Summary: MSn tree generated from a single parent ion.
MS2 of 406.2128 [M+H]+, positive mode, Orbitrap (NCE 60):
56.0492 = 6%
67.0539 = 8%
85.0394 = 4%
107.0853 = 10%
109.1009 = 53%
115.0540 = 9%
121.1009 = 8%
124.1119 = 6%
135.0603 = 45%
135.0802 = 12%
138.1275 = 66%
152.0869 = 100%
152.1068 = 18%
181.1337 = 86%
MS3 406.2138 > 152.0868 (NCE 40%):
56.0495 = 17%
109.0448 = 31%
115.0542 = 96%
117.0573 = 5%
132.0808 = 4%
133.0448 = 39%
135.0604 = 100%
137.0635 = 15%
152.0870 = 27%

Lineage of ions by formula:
C21H29FN3O4+ -(C12H18N2O4)-> C9H11FN+
{"formula": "C21H28FN3O4", "smiles": "CC1CC(C)CC2(C1)NC(=O)N(CC(=O)NC(C)C(O)c1ccc(F)cc1)C2=O"}
